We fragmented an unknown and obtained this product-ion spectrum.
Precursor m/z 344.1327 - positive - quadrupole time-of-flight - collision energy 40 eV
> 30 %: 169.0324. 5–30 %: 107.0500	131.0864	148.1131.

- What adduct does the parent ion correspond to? [M+H]+
- Neutral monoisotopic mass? 343.1242
- Base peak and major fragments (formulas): 169.0324 C8H9O2S+; 148.1131 C10H14N+; 131.0864 C10H11+
- Molecular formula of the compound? C19H21NO3S
- Which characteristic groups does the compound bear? amide, benzene ring
- Canonical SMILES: CC1c2ccccc2CCN1C(=O)Cc1ccccc1S(C)(=O)=O
